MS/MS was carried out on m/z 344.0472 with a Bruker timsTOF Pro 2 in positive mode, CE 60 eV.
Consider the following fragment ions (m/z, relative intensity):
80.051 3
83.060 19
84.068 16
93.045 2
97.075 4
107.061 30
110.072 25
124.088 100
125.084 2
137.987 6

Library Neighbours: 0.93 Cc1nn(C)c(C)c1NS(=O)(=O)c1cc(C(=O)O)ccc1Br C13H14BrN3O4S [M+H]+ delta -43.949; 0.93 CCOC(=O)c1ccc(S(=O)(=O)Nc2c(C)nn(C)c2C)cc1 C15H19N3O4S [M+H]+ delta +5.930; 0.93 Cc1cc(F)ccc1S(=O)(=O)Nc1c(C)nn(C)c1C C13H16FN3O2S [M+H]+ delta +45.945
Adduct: [M+H]+
Candidate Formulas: C13H14ClN3O4S (+1.7 ppm), C7H16ClF2N3O6S (-5.0 ppm), C11H17Cl2FN3O2P (-5.9 ppm); 113 CHNOPSFCl formulas within 10 ppm
Formula: C13H14ClN3O4S
Smiles: Cc1nn(C)c(C)c1NS(=O)(=O)c1ccc(Cl)c(C(=O)O)c1
Name: 2-chloro-5-[(1,3,5-trimethyl-1H-pyrazol-4-yl)sulfamoyl]benzoic acid
